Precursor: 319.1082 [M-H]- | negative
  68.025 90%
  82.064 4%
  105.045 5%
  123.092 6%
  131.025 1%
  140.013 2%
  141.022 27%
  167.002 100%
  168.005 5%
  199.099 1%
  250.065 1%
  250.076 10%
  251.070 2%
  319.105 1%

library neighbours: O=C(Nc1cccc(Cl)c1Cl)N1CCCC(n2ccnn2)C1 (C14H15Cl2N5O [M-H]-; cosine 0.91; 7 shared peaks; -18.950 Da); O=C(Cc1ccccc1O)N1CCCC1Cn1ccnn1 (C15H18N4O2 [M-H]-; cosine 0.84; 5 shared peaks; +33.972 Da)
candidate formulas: C14H17ClN6O (+0.7 ppm), C12H21F4O3P (-3.0 ppm), C11H23ClF2N2O2S (+5.6 ppm); 59 CHNOPSFCl formulas within 10 ppm
formula: C14H17ClN6O
groups: urea, pyridine, piperidine, aryl chloride
smiles: Cc1nccc(NC(=O)N2CCCC(n3ccnn3)C2)c1Cl
instrument: Bruker timsTOF Pro 2
collision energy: 40 eV
ccs: 183.9
